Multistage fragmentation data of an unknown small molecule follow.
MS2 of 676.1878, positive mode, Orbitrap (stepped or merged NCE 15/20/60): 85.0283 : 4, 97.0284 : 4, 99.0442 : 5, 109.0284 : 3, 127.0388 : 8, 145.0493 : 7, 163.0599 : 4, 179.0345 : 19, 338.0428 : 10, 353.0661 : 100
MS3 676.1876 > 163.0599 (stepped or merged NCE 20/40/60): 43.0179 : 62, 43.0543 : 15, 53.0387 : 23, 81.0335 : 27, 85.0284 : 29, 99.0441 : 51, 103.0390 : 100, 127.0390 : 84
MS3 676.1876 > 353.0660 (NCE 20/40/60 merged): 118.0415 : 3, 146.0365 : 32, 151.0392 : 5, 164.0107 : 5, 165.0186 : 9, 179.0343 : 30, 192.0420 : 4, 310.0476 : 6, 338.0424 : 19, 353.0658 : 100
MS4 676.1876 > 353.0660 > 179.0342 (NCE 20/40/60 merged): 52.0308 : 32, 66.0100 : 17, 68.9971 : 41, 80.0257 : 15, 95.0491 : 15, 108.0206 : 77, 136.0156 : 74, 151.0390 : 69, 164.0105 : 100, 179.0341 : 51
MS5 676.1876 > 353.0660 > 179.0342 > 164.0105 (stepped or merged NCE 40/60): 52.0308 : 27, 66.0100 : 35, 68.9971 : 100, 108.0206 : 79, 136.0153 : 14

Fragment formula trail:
C31H34NO16+ -(C25H23NO11)-> C6H11O5+
C31H34NO16+ -(C12H21NO9)-> C19H13O7+ -(C10H6O3)-> C9H7O4+ -(CH3)-> C8H4O4+
1. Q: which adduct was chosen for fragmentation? [M+NH4]+
2. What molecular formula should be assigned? C31H30O16
3. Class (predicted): Phenylpropanoids and polyketides > Coumarins and derivatives > Coumarin glycosides
4. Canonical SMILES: OC1C(O)C(COC(=O)CC(C)(O)CC(=O)O)OC(Oc2cc3oc(=O)c(Oc4ccc5ccc(=O)oc5c4)cc3cc2OC)C1O
5. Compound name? HY-N8128
